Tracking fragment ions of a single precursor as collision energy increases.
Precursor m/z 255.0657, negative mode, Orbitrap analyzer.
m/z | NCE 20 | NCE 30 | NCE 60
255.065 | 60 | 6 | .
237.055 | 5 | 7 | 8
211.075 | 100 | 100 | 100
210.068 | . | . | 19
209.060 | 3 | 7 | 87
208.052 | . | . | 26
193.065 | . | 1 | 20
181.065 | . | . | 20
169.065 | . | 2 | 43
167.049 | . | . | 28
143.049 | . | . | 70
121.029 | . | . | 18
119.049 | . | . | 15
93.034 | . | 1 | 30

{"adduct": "[M-H]-", "fragments": "211.075 C14H11O2-; 210.068 C14H10O2-; 209.060 C14H9O2-; 208.052 C14H8O2-; 193.065 C14H9O-; 181.065 C13H9O-; 121.029 C7H5O2-; 119.049 C8H7O-", "formula": "C15H12O4", "class": "Benzopyrans / 2-benzopyrans", "smiles": "O=C1OC(c2ccc(O)cc2)Cc2cccc(O)c21", "name": "Hydrangenol", "main_genus": "Hydrangea"}
